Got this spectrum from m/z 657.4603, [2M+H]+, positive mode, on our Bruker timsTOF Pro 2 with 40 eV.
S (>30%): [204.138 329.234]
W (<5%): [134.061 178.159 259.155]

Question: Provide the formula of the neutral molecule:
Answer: C19H28N4O
Question: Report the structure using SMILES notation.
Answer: Cc1c(NCC(C)(C)C)cccc1C(=O)NCCc1cnn(C)c1
